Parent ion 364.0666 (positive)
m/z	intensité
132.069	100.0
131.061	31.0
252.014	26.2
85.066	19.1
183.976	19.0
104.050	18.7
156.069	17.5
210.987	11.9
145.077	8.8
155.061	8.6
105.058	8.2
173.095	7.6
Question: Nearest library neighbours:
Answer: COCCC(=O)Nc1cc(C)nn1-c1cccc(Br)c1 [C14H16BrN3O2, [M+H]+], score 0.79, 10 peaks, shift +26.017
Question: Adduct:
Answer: [M+H]+
Question: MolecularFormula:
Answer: C16H18BrN3O2
Question: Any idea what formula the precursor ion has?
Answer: C16H19BrN3O2+
Question: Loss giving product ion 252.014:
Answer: C6H8O2
Question: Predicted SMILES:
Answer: Cc1cc(NC(=O)C2(C)CCCO2)n(-c2cccc(Br)c2)n1
Question: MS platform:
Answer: Bruker timsTOF Pro 2
Question: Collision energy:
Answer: 60 eV
Question: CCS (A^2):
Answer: 176.8
